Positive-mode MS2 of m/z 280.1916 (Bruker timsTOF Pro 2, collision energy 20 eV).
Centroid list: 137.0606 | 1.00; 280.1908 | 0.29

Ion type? [M+H]+
If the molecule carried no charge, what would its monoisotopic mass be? 279.1834
Possible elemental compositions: C16H25NO3 (+3.2 ppm), C14H22FN5 (-5.7 ppm), C13H29NO3S (-8.9 ppm); 10 CHNOPSFCl formulas within 10 ppm
What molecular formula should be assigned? C16H25NO3
Which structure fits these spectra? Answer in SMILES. COCC1CCCN(C(=O)c2ccoc2C(C)C)CC1
